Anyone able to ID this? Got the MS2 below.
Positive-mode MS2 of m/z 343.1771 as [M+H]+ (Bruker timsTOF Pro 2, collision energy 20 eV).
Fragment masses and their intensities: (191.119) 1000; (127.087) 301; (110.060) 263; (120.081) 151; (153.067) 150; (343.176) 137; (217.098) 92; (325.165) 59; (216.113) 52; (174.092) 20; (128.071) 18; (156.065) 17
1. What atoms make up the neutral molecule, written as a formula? C18H22N4O3
2. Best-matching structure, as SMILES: Cc1ccc(N2CCC(NC(=O)NCc3nc(C)c(C)o3)C2=O)cc1
